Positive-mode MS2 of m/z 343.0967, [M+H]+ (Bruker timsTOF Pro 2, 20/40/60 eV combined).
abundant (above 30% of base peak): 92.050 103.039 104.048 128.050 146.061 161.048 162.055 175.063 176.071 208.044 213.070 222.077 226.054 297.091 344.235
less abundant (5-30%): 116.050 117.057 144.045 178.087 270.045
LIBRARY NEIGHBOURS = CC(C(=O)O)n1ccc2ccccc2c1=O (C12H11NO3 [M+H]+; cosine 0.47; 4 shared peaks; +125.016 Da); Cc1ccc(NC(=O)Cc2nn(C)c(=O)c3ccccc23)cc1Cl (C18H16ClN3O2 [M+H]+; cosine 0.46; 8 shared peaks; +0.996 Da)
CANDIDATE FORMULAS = C10H20ClF4N2O2P (+2.1 ppm), C16H20Cl2N2O2 (-2.2 ppm), C14H18N2O6S (+2.5 ppm), C12H15ClF4N4O (+6.9 ppm), C13H17F3O7 (-9.4 ppm); 100 CHNOPSFCl formulas within 10 ppm
FORMULA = C14H18N2O6S
PRECURSOR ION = C14H19N2O6S+
SMILES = COC(C)(C(=O)O)C(=O)Nc1cccc(S(=O)(=O)NC2CC2)c1
